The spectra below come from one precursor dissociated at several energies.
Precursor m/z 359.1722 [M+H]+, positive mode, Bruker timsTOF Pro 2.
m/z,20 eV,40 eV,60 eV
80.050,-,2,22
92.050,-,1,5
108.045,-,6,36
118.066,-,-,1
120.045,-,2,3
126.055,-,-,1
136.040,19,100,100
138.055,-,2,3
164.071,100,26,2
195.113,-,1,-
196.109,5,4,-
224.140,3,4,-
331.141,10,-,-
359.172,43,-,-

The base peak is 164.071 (C9H10NO2+) when the collision energy is low and 136.040 (C7H6NO2+) when it is high.
Question: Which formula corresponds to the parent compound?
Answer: C18H22N4O4
Question: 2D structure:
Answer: CCOc1nc(C)ccc1C(=O)N1CC2COCC2(c2nnc(C)o2)C1
